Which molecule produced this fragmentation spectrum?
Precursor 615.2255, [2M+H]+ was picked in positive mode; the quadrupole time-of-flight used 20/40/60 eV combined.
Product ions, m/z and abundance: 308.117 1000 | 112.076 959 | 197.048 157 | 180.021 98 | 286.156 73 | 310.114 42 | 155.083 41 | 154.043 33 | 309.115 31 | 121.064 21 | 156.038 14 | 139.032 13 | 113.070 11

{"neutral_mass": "307.1088", "precursor_ion": "C30H37Cl2N6O4+", "fragments": "197.048 C9H10ClN2O+; 180.021 C9H7ClNO+; 155.083 C7H11N2O2+; 154.043 C8H9ClN+; 112.076 C6H10NO+", "formula": "C15H18ClN3O2", "rdbe": "8", "groups": "lactam, urea, benzene ring, aryl chloride", "smiles": "c1(Cl)ccc2c(c1)CN(C(=O)NC1CC(=O)N(CC)C1)C2"}
